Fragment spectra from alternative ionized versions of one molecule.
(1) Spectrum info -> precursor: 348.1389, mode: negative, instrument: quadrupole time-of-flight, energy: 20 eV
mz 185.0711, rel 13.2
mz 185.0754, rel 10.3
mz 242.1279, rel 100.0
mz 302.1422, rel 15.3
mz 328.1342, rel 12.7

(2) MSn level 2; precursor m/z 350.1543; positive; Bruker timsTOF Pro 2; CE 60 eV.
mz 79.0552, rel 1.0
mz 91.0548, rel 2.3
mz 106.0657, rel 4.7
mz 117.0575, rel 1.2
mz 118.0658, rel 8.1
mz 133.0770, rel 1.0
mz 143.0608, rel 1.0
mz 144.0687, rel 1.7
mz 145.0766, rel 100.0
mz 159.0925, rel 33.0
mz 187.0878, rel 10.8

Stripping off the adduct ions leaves 349.1462 from 348.1389 as [M-H]-, 349.1470 from 350.1543 as [M+H]+.
- Molecular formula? C17H23N3O3S
- Annotate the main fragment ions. from the [M-H]- precursor, 242.1279 C14H16N3O-; 185.0711 C11H9N2O-
- Predicted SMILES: Cc1cccc2[nH]c(CCC(=O)N(CCS(C)(=O)=O)C3CC3)nc12
